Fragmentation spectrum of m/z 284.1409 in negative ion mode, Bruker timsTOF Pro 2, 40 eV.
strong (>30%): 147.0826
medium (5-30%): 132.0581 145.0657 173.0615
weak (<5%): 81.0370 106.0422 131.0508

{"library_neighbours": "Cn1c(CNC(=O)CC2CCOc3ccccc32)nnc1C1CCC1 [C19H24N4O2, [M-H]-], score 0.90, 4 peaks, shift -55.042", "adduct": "[M-H]-", "neutral_mass": "285.1477", "formula": "C16H19N3O2", "groups": "amide; benzene ring; pyrazole", "smiles": "O=C(CC1CCOc2ccccc21)Nc1cnn(CC)c1"}
